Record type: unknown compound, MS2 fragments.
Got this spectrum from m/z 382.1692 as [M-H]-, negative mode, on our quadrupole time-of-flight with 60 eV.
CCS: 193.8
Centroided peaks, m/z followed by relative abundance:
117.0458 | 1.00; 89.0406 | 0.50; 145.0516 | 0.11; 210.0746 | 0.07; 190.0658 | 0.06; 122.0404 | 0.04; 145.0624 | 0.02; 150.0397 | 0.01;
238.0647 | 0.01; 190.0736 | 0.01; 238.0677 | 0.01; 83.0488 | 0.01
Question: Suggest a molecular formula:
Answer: C20H22FN5O2
Question: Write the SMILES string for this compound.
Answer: C(=O)(Nc1ccc(F)cc1COC)C(C(C)C)n1nnc(-c2ccccc2)n1
